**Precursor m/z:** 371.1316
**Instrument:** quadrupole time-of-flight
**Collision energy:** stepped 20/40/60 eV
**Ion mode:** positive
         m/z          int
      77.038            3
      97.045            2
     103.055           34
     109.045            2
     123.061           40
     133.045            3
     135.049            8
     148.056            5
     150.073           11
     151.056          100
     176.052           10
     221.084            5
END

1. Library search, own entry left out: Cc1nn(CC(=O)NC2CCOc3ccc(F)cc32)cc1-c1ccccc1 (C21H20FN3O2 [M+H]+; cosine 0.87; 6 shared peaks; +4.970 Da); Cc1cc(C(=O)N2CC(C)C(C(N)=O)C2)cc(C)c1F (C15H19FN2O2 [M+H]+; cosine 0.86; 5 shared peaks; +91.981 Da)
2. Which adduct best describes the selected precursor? [M+H]+
3. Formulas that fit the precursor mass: C19H16F2N4O2 (+0.5 ppm), C19H24F2OS2 (+1.8 ppm), C13H26N2O6S2 (+3.0 ppm), C19H25ClFO2P (-5.8 ppm); 114 CHNOPSFCl formulas within 10 ppm
4. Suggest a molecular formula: C19H16F2N4O2
5. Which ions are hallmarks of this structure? 109.045 = fluorobenzyl, 77.038 = phenyl
6. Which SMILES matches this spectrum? Cc1cc(F)ccc1-n1cc(C(=O)NC2CCOc3ccc(F)cc32)nn1
7. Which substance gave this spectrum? 1-(4-fluoro-2-methylphenyl)-N-(6-fluoro-3,4-dihydro-2H-1-benzopyran-4-yl)-1H-1,2,3-triazole-4-carboxamide
